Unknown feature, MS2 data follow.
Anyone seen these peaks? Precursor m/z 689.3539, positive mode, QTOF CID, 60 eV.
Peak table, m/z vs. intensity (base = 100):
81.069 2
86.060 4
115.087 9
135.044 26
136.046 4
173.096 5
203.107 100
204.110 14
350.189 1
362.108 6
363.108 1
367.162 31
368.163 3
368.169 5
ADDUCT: [2M+H]+
PRECURSOR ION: C38H49N4O8+
FORMULA: C19H24N2O4
RDBE: 9
SMILES: C1CCCCC1(C(=O)N1CCNC(=O)CC1)c1ccc2c(c1)OCO2
